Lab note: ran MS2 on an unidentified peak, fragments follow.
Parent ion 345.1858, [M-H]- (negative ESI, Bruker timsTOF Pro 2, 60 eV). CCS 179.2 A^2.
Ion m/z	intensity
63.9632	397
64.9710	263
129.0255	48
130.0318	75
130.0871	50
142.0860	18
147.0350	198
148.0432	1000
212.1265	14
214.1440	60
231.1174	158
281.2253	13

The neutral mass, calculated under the [M-H]- assumption, is 345.1858 + 1.0073 = 346.1931 Da.
Of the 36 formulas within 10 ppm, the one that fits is C16H30N2O4S (+1.3 ppm, RDBE 3).
My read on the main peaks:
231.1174 C10H19N2O2S-, loss of C6H10O2
148.0432 C5H10NO2S-, loss of C11H19NO2
147.0350 C5H9NO2S-, loss of C11H20NO2
64.9710 HO2S-, loss of C16H28N2O2
63.9632 O2S-, loss of C16H29N2O2
Spectrum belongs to 4-[3-(cyclopentylsulfamoyl)piperidin-1-yl]-2,2-dimethylbutanoic acid (C16H30N2O4S); structure given as CC(C)(CCN1CCCC(S(=O)(=O)NC2CCCC2)C1)C(=O)O.
